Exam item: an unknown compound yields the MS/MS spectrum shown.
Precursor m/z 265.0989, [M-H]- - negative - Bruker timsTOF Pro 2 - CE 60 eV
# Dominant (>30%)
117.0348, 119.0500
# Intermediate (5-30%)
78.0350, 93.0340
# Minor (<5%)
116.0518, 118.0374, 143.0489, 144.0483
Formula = C16H14N2O2
Groups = amide; benzene ring; pyridine; furan
Smiles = c1(C(=O)NC(C)c2cc3ccccc3o2)ccncc1
